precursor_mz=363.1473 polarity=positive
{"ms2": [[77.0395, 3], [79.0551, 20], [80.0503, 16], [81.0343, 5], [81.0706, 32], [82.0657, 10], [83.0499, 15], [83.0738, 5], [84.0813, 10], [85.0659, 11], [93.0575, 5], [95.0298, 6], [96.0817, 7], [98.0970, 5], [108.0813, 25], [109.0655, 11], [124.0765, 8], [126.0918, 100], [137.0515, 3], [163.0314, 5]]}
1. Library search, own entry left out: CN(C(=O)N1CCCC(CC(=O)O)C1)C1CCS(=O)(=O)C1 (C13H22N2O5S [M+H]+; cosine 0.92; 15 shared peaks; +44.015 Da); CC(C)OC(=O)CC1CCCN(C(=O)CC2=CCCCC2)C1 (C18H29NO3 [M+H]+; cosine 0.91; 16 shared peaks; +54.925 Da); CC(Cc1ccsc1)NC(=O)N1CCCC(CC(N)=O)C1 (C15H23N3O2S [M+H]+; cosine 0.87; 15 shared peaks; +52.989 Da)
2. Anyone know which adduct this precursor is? [M+H]+
3. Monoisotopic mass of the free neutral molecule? 362.1390
4. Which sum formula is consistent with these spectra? C17H19FN4O4
5. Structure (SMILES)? O=C(O)CC1CCCN(C(=O)NCc2nc(-c3cccc(F)c3)no2)C1
6. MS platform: Bruker timsTOF Pro 2
7. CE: 60 eV
8. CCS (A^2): 184.7
